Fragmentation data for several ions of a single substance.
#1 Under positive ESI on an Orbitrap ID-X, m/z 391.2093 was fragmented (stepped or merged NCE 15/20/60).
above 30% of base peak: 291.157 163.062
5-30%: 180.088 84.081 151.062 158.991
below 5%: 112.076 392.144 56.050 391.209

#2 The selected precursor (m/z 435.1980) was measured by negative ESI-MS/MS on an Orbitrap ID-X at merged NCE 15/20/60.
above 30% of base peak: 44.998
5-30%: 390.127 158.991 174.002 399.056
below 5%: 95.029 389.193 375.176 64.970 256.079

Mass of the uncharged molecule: 390.2020 from 391.2093 as [M+H]+, 390.1998 from 435.1980 as [M+HCOO]-.
Formula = C18H26N6O4
Fragments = from the [M+H]+ precursor, 291.157 C13H19N6O2+; 180.088 C7H10N5O+; 163.062 C7H7N4O+; 151.062 C6H7N4O+; 84.081 C5H10N+
Smiles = O=C(NCc1nnc2ccc(OC)nn12)C1CCCN(C(=O)OC(C)(C)C)C1
